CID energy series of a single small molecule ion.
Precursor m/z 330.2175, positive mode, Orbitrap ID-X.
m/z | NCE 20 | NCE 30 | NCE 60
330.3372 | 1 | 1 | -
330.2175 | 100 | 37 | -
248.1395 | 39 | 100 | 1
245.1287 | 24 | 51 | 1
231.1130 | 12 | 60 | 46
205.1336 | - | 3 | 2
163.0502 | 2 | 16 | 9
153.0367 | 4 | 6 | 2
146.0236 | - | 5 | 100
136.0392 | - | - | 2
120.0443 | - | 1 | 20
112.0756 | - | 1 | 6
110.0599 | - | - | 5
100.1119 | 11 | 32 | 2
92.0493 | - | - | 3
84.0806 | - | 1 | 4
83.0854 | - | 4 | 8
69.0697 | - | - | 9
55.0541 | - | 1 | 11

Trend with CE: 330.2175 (C19H28N3O2+) dominant early, 146.0236 (C8H4NO2+) dominant late.
ADDUCT: [M+H]+
FORMULA: C19H27N3O2
SMILES: O=C(Nc1cccc(C(=O)N2CCCCC2)c1)NC1CCCCC1
